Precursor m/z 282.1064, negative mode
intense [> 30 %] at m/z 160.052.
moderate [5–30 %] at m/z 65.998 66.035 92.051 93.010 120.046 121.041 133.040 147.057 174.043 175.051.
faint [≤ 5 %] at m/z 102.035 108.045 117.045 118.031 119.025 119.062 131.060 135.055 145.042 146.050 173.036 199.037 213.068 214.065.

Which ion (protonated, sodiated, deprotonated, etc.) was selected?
[M-H]-
Formulas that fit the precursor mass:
C13H15F2N3O2 (+1.6 ppm), C16H17N3S (-2.3 ppm), C10H22ClN3O2S (+5.5 ppm), C19H13N3 (+9.6 ppm); 18 CHNOPSFCl formulas within 10 ppm
So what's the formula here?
C13H15F2N3O2
Identify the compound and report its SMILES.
O=C(c1cc(=O)[nH]c(C2CC2)n1)N1CCCC1C(F)F
Instrument:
Bruker timsTOF Pro 2
CE:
60 eV
CCS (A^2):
165.3
